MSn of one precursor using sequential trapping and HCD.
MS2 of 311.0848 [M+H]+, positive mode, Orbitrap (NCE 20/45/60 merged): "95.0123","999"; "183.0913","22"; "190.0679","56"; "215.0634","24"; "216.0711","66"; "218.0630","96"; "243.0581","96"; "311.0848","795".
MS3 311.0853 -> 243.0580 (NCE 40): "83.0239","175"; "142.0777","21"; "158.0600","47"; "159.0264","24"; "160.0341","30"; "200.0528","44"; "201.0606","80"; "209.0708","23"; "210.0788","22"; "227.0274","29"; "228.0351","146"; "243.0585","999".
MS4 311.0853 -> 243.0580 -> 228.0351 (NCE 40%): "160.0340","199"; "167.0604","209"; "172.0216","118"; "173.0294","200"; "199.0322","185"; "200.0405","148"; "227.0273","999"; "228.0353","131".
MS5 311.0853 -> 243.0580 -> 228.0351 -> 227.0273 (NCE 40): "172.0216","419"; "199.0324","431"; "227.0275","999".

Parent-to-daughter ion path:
C17H15N2O2S+ -(C4H4O)-> C13H11N2OS+ -(CH3)-> C12H8N2OS+ -(H)-> C12H7N2OS+
{"formula": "C17H14N2O2S", "smiles": "Cn1c2c(sc1=NC(=O)c1ccco1)CCc1ccccc1-2"}
